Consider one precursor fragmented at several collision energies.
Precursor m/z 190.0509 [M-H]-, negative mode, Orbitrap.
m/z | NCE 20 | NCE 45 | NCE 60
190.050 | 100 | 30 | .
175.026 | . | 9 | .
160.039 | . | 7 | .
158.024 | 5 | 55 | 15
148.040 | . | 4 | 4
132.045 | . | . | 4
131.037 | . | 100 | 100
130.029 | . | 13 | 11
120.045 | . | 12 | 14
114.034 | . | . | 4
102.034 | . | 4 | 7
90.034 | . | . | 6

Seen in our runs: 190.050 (C10H8NO3-) tops the low-energy scan, 131.037 (C8H5NO-) tops the high-energy scan.
Which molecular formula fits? C10H9NO3. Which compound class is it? Organoheterocyclic compounds > Indoles and derivatives. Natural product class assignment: Alkaloids > Tryptophan alkaloids > Simple indole alkaloids. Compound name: Methyl 5-hydroxy-1H-indole-3-carboxylate. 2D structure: COC(=O)c1c[nH]c2ccc(O)cc12. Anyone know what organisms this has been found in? Hyrtios erectus.
